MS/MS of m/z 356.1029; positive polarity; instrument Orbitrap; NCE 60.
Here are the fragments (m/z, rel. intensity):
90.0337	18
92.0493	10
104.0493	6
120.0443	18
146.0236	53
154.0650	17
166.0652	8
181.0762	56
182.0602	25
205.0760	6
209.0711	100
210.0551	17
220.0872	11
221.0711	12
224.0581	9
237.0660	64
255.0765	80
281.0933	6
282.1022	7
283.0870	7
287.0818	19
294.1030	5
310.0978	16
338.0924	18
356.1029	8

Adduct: [M+H]+
Suggest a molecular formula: C21H13N3O3
Annotation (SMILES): O=C1Nc2ccccc2-c2nc3ccccc3c(=O)n2-c2c(O)cccc21
Name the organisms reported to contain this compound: Malbranchea circinata
